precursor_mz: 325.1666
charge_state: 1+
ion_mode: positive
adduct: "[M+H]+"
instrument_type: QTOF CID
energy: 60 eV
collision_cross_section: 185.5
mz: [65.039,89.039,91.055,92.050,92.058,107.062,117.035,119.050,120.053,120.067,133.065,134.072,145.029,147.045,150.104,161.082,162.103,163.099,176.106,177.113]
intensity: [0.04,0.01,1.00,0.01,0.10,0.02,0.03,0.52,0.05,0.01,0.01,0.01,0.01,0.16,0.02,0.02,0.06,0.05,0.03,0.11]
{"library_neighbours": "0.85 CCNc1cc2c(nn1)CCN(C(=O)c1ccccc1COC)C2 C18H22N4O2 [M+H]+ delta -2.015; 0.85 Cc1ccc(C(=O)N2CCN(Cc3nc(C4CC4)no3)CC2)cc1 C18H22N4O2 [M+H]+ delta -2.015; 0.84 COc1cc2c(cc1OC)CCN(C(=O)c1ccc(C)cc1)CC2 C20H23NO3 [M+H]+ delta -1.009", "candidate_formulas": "C13H23F3N4S (-0.7 ppm), C15H21FN4O3 (-1.4 ppm), C18H20N4O2 (+2.2 ppm), C15H26F2O3S (+6.9 ppm); 34 CHNOPSFCl formulas within 10 ppm", "formula": "C18H20N4O2", "fragments": "147.045 C9H7O2+; 119.050 C8H7O+; 91.055 C7H7+", "diagnostic_ions": "91.055 = benzyl/tropylium", "groups": "amide, benzene ring", "smiles": "CN(C)c1cc2c(nn1)CCN(C(=O)c1ccc3c(c1)COC3)C2"}
